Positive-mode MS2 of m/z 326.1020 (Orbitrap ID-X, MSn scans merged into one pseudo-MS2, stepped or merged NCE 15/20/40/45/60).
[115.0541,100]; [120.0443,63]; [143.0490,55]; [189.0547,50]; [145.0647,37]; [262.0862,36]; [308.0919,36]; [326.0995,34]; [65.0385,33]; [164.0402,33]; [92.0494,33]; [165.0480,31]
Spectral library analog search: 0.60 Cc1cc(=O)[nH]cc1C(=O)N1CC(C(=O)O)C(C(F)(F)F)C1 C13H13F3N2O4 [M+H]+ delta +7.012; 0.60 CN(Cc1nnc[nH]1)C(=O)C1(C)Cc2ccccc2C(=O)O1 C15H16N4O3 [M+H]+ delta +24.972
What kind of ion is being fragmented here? [M+H]+
State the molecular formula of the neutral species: C18H15NO5
Can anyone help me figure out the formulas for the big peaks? 189.0547 C11H9O3+, 145.0647 C10H9O+, 143.0490 C10H7O+, 120.0443 C7H6NO+, 115.0541 C9H7+
Structure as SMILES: CC1(C(=O)Nc2ccccc2C(=O)O)Cc2ccccc2C(=O)O1
